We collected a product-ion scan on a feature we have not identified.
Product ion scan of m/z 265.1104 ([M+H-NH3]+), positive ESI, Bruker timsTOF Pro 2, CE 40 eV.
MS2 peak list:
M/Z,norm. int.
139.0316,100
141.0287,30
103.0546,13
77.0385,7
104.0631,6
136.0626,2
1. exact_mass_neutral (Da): 281.1295
2. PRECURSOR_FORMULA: C14H18ClN2O+
3. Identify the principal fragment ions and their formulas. 139.0316 C8H8Cl+, 104.0631 C8H8+, 103.0546 C8H7+, 77.0385 C6H5+
4. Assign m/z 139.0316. C8H8Cl+
5. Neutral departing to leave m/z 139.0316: C6H10N2O
6. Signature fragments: 77.0385 = phenyl
7. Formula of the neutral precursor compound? C14H20ClN3O
8. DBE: 6
9. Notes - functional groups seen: secondary amine; urea; benzene ring; piperidine; aryl chloride
10. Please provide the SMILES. N(Cc1ccc(Cl)c(C)c1)C1CCN(C(N)=O)CC1
